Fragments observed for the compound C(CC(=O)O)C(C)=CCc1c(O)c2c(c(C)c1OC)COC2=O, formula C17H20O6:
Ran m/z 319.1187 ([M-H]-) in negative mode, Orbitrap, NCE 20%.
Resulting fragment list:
(319.117,1.000) C17H19O6-
(275.128,0.259) C16H19O4-
(287.091,0.088) C16H15O5-
(243.102,0.042) C15H15O3-
(191.034,0.032) C10H7O4-
(179.035,0.030) C9H7O4-
(207.065,0.027) C11H11O4-
